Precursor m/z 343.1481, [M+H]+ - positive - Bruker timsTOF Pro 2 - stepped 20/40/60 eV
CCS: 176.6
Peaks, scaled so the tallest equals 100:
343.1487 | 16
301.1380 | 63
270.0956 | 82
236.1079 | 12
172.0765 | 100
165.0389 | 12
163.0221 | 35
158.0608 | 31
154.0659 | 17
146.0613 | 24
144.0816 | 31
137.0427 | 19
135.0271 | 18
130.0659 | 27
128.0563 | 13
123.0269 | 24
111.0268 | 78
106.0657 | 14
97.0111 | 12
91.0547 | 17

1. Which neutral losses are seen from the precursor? C2H2O (ketene) to 301.1380
2. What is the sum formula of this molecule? C19H22N2O2S
3. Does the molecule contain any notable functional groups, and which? amide, benzene ring, thiophene
4. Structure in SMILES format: CC(=O)N(C)Cc1cccc(NC(=O)C2CC2c2ccc(C)s2)c1
